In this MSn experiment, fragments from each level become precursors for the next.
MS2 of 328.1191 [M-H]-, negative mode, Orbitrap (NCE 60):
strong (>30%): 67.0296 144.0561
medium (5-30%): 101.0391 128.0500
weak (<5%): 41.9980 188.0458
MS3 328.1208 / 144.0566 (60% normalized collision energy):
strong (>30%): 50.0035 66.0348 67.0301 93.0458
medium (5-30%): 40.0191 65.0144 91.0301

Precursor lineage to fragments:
C19H14N5O-, minus C11H8N2O gives C8H6N3-
MolecularFormula:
C19H15N5O
Structure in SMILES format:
c1cccc2cncc(C(=O)NCc3ccnc(-n4ccnc4)c3)c12
